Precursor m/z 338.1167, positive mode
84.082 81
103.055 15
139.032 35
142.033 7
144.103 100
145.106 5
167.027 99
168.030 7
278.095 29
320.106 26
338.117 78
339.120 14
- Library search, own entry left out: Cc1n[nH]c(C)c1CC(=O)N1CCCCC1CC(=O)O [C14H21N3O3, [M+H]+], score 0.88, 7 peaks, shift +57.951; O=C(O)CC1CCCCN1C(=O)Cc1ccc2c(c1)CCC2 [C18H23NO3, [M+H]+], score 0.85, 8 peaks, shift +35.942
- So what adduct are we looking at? [M+H]+
- What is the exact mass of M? 337.1081
- MolecularFormula: C17H20ClNO4
- Structure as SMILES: C1CCN(C(=O)Cc2cc(Cl)cc3c2OCC3)C(CC(=O)O)C1
- Name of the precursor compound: 2-{1-[2-(5-chloro-2,3-dihydro-1-benzofuran-7-yl)acetyl]piperidin-2-yl}acetic acid
- MS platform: Bruker timsTOF Pro 2
- Energy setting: 20/40/60 eV combined
- CCS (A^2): 175.8
